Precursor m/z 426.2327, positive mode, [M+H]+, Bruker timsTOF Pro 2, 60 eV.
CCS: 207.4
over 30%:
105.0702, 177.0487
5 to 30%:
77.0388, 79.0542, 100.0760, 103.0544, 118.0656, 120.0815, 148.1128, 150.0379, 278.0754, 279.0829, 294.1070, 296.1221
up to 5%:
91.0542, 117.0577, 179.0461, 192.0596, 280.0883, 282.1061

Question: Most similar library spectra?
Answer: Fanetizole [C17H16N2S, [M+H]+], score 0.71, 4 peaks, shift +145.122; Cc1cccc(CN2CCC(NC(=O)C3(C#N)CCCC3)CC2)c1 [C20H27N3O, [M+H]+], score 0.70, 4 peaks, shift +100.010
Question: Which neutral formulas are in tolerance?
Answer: C23H31N5OS (+1.2 ppm), C12H31ClF3N9O2 (+3.0 ppm), C17H33ClF5N3O (+5.2 ppm), C19H34ClF6N (-7.0 ppm), C18H29ClFN9 (+8.4 ppm); 74 CHNOPSFCl formulas within 10 ppm
Question: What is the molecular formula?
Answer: C23H31N5OS
Question: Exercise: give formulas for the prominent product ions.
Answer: 177.0487 C9H9N2S+, 148.1128 C10H14N+, 105.0702 C8H9+
Question: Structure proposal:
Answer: Cc1sc2nc(CN3CCOCC3)nc(NCc3ccccc3CN(C)C)c2c1C
